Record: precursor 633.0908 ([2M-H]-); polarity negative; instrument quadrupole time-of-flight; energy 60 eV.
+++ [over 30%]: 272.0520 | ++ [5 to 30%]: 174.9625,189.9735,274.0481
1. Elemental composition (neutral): C13H16ClNO4S
2. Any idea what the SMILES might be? CCC1C(C(=O)O)CCN1S(=O)(=O)c1cccc(Cl)c1
